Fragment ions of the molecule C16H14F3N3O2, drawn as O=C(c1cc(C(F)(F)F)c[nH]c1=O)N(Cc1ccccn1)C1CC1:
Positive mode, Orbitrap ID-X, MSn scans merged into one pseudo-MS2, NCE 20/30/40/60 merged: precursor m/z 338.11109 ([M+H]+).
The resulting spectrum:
149.10714 [100]  110.05996 [55]  65.03849 [38]  208.02165 [32]  93.05723 [22]  338.11069 [21]  132.08069 [16]  92.04940 [14]
